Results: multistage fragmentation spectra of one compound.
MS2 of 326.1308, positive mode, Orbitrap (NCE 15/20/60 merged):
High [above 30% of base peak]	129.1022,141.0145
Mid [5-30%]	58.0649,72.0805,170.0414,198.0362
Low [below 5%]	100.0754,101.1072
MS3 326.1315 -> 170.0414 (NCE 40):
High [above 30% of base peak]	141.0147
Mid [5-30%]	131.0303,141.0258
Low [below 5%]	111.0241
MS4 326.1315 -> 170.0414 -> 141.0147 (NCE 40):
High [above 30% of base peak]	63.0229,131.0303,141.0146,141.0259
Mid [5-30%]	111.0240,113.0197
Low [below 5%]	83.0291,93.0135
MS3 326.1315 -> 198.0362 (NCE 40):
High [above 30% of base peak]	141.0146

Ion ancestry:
C15H18F2N3O3+ -(C7H12N2O2)-> C8H6F2NO+ -(CH3N)-> C7H3F2O+
C15H18F2N3O3+ -(C6H12N2O)-> C9H6F2NO2+
Q: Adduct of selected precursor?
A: [M+H]+
Q: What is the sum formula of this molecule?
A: C15H17F2N3O3
Q: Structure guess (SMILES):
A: CC1CN(C(=O)CNC(=O)c2ccc(F)cc2F)CC(=O)N1C
